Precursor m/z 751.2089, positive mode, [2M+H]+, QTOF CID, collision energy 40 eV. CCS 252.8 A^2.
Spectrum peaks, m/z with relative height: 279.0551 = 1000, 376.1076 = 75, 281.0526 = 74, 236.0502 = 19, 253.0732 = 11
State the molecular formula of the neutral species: C16H17N5O4S. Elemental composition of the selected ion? C32H35N10O8S2+.
